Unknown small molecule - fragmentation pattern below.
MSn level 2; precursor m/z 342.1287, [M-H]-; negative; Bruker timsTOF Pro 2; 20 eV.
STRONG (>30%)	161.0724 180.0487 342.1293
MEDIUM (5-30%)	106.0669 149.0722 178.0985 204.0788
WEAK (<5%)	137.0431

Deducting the [M-H]- adduct from the precursor gives 342.1287 + 1.0073 = 343.1360 Da.
Candidates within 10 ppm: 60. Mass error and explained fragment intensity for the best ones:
C11H21N9S2 -0.5 ppm, 100%
C18H21N3O2S +1.5 ppm, 100%
C10H17N9O5 +2.1 ppm, 100%
Equal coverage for C18H21N3O2S and C11H21N9S2 in the MS/MS; the formula we report is C18H21N3O2S (+1.5 ppm, RDBE 10).
Taking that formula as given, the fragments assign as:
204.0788 C10H10N3O2-, loss of C8H10S
180.0487 C9H10NOS-, loss of C9H10N2O
178.0985 C9H12N3O-, loss of C9H8OS
161.0724 C9H9N2O-, loss of C9H11NOS
149.0722 C8H9N2O-, loss of C10H11NOS
137.0431 C8H9S-, loss of C10H11N3O2
Matched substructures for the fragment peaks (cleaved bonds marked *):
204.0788 *C(=O)NCCC(=O)NCc1cccnc1
180.0487 *NC(=O)C1CC1c1ccc(C)s1
178.0985 *NCCC(=O)NCc1cccnc1
161.0724 *CCC(=O)NCc1cccnc1
Output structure Cc1ccc(C2CC2C(=O)NCCC(=O)NCc2cccnc2)s1, formula C18H21N3O2S.
